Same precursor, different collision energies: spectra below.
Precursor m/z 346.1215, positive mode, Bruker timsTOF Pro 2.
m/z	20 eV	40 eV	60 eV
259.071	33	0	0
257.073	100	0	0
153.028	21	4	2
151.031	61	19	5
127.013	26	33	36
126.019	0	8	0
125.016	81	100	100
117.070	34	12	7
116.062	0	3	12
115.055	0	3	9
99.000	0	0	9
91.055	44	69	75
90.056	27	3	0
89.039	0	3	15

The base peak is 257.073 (C16H14ClO+) when the collision energy is low and 125.016 (C7H6Cl+) when it is high.
- What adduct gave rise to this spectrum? [M+H]+
- Fragment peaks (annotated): 257.073 C16H14ClO+, 151.031 C9H8Cl+, 125.016 C7H6Cl+, 117.070 C9H9+, 116.062 C9H8+, 91.055 C7H7+, 90.056 C3H8NO2+, 89.039 C7H5+
- Identify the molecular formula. C19H20ClNO3
- Resolved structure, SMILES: C(=O)(O)C(C)NC(=O)C(Cc1ccccc1)Cc1ccc(Cl)cc1
